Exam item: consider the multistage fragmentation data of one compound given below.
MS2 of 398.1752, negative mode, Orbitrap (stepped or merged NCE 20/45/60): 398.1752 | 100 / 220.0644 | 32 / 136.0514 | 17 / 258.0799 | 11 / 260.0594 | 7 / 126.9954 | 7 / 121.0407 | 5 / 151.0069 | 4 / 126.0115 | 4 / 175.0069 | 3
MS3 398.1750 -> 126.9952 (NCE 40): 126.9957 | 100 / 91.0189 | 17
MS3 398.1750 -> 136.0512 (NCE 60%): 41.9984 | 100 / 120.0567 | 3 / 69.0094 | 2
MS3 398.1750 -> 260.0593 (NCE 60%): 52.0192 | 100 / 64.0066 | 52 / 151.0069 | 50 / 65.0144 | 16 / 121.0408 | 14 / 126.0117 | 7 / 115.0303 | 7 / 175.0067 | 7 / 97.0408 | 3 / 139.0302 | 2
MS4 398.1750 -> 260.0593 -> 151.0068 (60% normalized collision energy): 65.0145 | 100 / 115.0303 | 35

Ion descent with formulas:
C21H25ClN5O- -(C15H19ClN2)-> C6H6N3O-
C21H25ClN5O- -(C8H14N2)-> C13H11ClN3O-
Which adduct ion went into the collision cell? [M-H]-. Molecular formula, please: C21H26ClN5O. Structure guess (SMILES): c1(CC(C)C(=O)Nc2c(C)c(C)nn2-c2ccc(Cl)cc2)c(C)nn(C)c1C.
